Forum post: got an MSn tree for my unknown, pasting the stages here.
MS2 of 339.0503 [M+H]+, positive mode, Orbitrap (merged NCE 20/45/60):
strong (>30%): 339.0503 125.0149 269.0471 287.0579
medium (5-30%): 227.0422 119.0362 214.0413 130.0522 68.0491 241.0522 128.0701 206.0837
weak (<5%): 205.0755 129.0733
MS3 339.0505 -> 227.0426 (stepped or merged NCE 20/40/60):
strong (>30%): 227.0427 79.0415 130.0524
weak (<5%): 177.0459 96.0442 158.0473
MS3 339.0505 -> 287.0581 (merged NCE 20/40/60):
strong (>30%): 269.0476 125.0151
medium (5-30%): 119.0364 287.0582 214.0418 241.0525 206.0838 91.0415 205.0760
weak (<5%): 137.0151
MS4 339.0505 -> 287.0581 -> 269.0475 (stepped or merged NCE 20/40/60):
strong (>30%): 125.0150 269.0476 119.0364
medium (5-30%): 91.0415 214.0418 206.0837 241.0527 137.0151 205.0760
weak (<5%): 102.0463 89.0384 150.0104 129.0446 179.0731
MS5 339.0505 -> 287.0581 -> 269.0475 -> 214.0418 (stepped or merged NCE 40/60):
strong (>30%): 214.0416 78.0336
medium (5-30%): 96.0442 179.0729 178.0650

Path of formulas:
C16H11ClF3N2O+ -(C6H5Cl)-> C10H6F3N2O+
Based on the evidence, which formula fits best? C16H10ClF3N2O
Propose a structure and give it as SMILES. O=C(c1nc(Cc2ccc(Cl)cc2)n2ccccc12)C(F)(F)F
